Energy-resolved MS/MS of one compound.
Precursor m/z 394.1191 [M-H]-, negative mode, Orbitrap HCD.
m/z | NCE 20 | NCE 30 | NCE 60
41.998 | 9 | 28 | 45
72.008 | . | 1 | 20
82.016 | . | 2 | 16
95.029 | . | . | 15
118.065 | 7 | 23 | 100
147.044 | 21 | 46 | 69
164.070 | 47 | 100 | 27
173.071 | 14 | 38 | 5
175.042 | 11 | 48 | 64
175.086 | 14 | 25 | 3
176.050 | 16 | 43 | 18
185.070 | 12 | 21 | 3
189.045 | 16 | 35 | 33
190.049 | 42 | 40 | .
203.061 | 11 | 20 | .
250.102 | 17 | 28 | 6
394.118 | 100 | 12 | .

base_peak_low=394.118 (C21H17FN3O4-); base_peak_high=118.065 (C8H8N-)
Question: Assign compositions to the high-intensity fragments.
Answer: 190.049 C10H8NO3-; 185.070 C11H9N2O-; 173.071 C10H9N2O-; 164.070 C9H10NO2-; 118.065 C8H8N-; 95.029 C6H4F-; 72.008 C2H2NO2-; 41.998 CNO-
Question: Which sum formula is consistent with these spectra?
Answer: C21H18FN3O4
Question: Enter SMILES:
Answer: O=C(Cn1nc(-c2ccccc2F)ccc1=O)NC(Cc1ccccc1)C(=O)O
